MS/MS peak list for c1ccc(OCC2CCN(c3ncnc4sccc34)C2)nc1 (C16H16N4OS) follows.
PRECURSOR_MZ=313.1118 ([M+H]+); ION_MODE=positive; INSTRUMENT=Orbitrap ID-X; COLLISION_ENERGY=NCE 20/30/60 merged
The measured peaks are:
{"peakList": [[55.054, 4, "C4H7+"], [67.054, 6, "C5H7+"], [96.044, 2, "C5H6NO+"], [135.001, 8, "C6H3N2S+"], [152.028, 2, "C6H6N3S+"], [164.028, 68, "C7H6N3S+"], [190.043, 12, "C9H8N3S+"], [218.075, 100, "C11H12N3S+"], [313.112, 60, "C16H17N4OS+"]]}
